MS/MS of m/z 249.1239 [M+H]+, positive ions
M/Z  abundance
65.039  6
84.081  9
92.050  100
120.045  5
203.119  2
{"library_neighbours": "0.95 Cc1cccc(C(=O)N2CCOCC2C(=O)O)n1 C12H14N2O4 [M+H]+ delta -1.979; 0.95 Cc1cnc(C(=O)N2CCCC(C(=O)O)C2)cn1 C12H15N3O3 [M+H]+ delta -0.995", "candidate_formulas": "C13H16N2O3 (+2.1 ppm), C12H21ClO3 (-5.2 ppm), C8H17ClN6O (+5.6 ppm), C11H13FN6 (-7.9 ppm); 11 CHNOPSFCl formulas within 10 ppm", "formula": "C13H16N2O3", "rdbe": "7", "smiles": "c1ccc(C(=O)N2CCCCC2C(=O)O)nc1C", "instrument": "Bruker timsTOF Pro 2", "collision_energy": "40 eV", "ccs": "154.2"}
